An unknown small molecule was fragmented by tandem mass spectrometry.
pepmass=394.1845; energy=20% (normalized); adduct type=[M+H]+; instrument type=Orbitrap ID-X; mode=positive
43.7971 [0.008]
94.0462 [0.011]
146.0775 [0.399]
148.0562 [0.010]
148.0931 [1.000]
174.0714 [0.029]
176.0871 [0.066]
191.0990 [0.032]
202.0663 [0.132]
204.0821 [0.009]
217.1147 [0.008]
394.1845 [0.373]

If [M+H]+ is correct, the neutral compound is 394.1845 - 1.0073 = 393.1772 Da.
5 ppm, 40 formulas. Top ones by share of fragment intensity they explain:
C11H26F3N7O3S +0.6 ppm, 94%
C12H30F2N5O3PS -0.7 ppm, 99%
C19H22F3N5O -1.1 ppm, 100%
C21H26ClF2N3 -2.8 ppm, 100%
C12H27F3N5O4P +5.0 ppm, 99%
Candidates C19H22F3N5O and C21H26ClF2N3 explain the spectrum equally; C19H22F3N5O is correct (-1.1 ppm, RDBE 10).
Major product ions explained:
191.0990 C8H13F2N2O+, loss of C11H10FN3
148.0931 C7H12F2N+, loss of C12H11FN4O
146.0775 C7H10F2N+, loss of C12H13FN4O
Substructures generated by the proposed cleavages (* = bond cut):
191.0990 *C(=O)NC1CCN(CC(F)F)CC1
148.0931 *C1CCN(CC(F)F)CC1
146.0775 *C1CCN(CC(F)F)CC1
Everything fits O=C(NC1CCN(CC(F)F)CC1)c1nnn(-c2ccc(F)cc2)c1C1CC1, a C19H22F3N5O molecule.
